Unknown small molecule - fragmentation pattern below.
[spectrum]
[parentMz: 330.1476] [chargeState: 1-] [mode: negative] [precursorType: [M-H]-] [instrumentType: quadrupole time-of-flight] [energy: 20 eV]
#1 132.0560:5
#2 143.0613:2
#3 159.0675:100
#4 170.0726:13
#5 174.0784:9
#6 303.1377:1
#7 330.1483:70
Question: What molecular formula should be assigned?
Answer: C18H17N7
Question: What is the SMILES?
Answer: c1cc(-c2ccc(CNc3ccc4nnc(C5CC5)n4n3)cc2)[nH]n1
